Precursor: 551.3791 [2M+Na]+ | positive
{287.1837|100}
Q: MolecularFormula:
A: C14H24N4O
Q: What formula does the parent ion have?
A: C28H48N8NaO2+
Q: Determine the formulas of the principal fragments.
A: 287.1837 C14H24N4NaO+
Q: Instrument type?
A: Bruker timsTOF Pro 2
Q: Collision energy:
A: 40 eV
Q: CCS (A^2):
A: 241.9
